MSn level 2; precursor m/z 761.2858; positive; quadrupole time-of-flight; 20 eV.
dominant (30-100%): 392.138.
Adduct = [2M+Na]+
Formula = C23H19N3O2
